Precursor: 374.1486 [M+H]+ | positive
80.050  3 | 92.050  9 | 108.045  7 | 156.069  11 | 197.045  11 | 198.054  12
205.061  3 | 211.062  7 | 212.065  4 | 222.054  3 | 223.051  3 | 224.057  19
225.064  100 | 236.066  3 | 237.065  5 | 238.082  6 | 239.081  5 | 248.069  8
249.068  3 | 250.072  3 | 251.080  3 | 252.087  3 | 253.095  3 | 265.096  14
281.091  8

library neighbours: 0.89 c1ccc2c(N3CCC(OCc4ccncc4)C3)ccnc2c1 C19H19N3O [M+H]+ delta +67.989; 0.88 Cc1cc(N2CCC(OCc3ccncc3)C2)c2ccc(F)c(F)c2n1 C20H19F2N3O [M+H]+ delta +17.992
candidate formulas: C11H21F2N5O7 (+1.1 ppm), C14H29ClNO6P (-2.1 ppm), C20H18F3N3O (+3.0 ppm), C15H27ClF2NO3P (+7.5 ppm); 84 CHNOPSFCl formulas within 10 ppm
formula: C20H18F3N3O
fragments: 265.096 C14H12F3N2+; 225.064 C11H8F3N2+; 224.057 C11H7F3N2+
smiles: FC(F)(F)c1ccc2c(N3CCC(OCc4ccncc4)C3)ccnc2c1
instrument: Bruker timsTOF Pro 2
collision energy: 60 eV
ccs: 174.2
